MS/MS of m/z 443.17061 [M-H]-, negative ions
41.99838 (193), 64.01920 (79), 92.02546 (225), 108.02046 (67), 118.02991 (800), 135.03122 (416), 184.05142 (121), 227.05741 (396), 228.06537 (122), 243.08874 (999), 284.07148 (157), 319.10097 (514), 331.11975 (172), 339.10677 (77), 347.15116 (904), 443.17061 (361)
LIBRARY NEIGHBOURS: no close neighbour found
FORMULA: C23H23F3N4O2
SMILES: COc1ccc(C2CC(C(F)(F)F)n3ncc(C(=O)NCCc4ccccc4)c3N2)cc1
INSTRUMENT: Orbitrap ID-X, MSn scans merged into one pseudo-MS2
COLLISION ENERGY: merged NCE 20/40/45/60
